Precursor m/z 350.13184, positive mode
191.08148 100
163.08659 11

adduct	[M+H]+
neutral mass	349.1238
formula	C17H17F2N3O3
smiles	CC(C(=O)Nc1cccc(OC(F)F)c1)n1nc2c(cc1=O)CCC2
instrument	Orbitrap ID-X
collision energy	NCE 15
